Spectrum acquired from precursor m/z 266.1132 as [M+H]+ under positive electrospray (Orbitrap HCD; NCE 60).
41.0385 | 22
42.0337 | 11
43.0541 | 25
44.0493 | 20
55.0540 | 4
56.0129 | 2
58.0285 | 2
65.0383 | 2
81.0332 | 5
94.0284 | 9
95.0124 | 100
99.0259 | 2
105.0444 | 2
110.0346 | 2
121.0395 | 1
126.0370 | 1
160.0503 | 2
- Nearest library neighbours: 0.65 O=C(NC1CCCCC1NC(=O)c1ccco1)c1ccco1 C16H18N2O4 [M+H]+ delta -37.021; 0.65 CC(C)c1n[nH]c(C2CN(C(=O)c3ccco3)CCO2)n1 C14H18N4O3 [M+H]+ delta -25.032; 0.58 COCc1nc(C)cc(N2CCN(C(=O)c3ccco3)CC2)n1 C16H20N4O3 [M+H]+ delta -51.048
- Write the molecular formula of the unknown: C12H15N3O4
- Neutral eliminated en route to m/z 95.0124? C7H13N3O2
- Which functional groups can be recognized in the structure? amide, furan
- Propose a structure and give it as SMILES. CCCOCC(=O)NCc1noc(-c2ccco2)n1
